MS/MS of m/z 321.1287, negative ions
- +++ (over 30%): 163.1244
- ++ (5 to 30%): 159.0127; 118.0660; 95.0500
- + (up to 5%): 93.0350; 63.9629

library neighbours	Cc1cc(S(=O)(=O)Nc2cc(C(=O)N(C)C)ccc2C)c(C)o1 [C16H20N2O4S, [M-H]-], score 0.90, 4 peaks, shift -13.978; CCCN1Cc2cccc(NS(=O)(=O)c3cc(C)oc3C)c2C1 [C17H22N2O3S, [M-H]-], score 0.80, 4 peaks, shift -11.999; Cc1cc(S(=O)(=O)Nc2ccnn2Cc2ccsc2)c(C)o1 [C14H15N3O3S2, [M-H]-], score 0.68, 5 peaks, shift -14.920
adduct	[M-H]-
formula	C16H22N2O3S
fragments	163.1244 C10H15N2-, 159.0127 C6H7O3S-, 95.0500 C6H7O-
smiles	Cc1cc(S(=O)(=O)Nc2cc(CN(C)C)ccc2C)c(C)o1
name	N-{5-[(dimethylamino)methyl]-2-methylphenyl}-2,5-dimethylfuran-3-sulfonamide
instrument	Bruker timsTOF Pro 2
collision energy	40 eV
ccs	176.9
